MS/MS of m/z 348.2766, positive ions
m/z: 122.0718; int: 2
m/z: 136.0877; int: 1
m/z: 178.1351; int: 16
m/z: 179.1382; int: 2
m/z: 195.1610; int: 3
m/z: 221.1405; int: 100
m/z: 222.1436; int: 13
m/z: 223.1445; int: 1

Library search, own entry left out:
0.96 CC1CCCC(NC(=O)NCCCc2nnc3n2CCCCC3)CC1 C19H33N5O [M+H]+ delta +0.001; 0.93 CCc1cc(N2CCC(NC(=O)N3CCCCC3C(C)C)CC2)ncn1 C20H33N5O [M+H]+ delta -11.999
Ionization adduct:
[M+H]+
Candidate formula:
C19H33N5O
Fragment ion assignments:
221.1405 C11H17N4O+; 178.1351 C10H16N3+
Groups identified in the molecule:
urea
Give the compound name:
1-(2,4-dimethylcyclohexyl)-3-(3-{5H,6H,7H,8H,9H-[1,2,4]triazolo[4,3-a]azepin-3-yl}propyl)urea
Predicted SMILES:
CC1CCC(NC(=O)NCCCc2nnc3n2CCCCC3)C(C)C1
Which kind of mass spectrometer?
Bruker timsTOF Pro 2
Energy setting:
40 eV
Collision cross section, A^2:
196.8
